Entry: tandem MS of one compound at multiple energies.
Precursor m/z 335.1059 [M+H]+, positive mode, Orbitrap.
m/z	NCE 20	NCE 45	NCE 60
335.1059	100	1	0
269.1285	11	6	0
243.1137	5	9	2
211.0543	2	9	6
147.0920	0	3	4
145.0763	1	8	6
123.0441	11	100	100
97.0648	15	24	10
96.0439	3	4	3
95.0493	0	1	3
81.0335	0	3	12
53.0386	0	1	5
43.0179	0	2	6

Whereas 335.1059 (C16H19N2O4S+) is the most intense fragment under gentle conditions, 123.0441 (C7H7O2+) prevails under harsh ones.
{"fragments": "269.1285 C16H17N2O2+; 123.0441 C7H7O2+; 97.0648 C6H9O+; 81.0335 C5H5O+", "formula": "C16H18N2O4S", "smiles": "C1CN(c2ccc(NC(=O)c3cc(C)oc3C)cc2)S(=O)(=O)C1"}
